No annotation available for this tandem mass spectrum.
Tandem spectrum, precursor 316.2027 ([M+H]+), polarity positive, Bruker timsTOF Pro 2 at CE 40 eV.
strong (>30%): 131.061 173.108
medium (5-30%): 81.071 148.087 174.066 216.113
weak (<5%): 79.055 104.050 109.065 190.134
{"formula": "C18H25N3O2", "groups": "amide; alcohol; benzene ring; imidazole", "smiles": "CC(C)n1c(CNC(=O)C(C)(O)C2CCC2)nc2ccccc21", "name": "2-cyclobutyl-2-hydroxy-N-{[1-(propan-2-yl)-1H-1,3-benzodiazol-2-yl]methyl}propanamide"}
